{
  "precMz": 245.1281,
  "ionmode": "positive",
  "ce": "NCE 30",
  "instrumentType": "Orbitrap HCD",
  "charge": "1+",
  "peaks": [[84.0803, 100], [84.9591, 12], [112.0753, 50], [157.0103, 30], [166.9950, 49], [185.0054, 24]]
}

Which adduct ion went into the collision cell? [M+H-H2O]+. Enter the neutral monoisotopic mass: 262.1317. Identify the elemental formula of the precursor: C14H17N2O2+. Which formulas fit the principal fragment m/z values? 112.0753 C6H10NO+; 84.0803 C5H10N+. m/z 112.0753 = C6H10NO+. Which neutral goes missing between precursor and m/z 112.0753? C8H7NO. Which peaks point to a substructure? 84.0803 = tetrahydropyridinium (piperidine type). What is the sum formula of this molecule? C14H18N2O3. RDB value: 7. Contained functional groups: carboxylic acid, urea, benzene ring, piperidine. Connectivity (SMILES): Cc1cccc(NC(=O)N2CCCC(C(=O)O)C2)c1. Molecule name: 1-[(3-methylphenyl)carbamoyl]piperidine-3-carboxylic acid.
